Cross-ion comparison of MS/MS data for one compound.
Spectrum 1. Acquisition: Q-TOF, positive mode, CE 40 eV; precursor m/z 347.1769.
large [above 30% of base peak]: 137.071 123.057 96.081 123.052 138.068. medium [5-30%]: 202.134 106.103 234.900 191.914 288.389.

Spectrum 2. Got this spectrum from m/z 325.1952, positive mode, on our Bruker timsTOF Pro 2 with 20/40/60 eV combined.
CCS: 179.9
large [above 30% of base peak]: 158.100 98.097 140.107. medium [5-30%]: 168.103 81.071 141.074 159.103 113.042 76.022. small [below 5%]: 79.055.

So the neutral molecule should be 324.1877 from 347.1769 as [M+Na]+, 324.1879 from 325.1952 as [M+H]+.
{"formula": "C17H28N2O2S", "fragments": "from the [M+Na]+ precursor, 138.068 C8H10O2+; 137.071 C7H9N2O+; 123.057 C6H7N2O+; 123.052 C4H8N2NaO+; 96.081 C6H10N+", "smiles": "C(CC1CCC1)(NC(C)=O)C(=O)N1CCSC2CCCCC21", "name": "N-[(2R)-3-cyclobutyl-1-(octahydro-2H-1,4-benzothiazin-4-yl)-1-oxopropan-2-yl]acetamide"}
